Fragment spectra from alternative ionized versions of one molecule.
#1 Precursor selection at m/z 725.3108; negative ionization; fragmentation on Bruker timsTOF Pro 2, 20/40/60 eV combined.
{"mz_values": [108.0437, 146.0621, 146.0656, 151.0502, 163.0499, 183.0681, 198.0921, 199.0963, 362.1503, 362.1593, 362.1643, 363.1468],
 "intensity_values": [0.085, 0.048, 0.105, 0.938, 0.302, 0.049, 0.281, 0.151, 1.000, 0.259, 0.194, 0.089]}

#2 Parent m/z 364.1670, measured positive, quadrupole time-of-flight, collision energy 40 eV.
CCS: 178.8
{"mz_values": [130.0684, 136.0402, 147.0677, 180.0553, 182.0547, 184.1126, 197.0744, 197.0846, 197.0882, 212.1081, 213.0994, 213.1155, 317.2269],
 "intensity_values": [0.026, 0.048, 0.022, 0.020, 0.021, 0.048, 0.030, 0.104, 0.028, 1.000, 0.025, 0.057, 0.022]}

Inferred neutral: 363.1590 from 725.3108 as [2M-H]-; 363.1597 from 364.1670 as [M+H]+
{"formula": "C21H21N3O3", "fragments": "from the [2M-H]- precursor, 362.1503 C21H20N3O3-, 198.0921 C13H12NO-, 163.0499 C8H7N2O2-, 151.0502 C7H7N2O2-, 108.0437 C6H6NO-", "smiles": "COc1ccc2[nH]cc(C3=CCN(C(=O)c4ccc(C)[nH]c4=O)CC3)c2c1"}
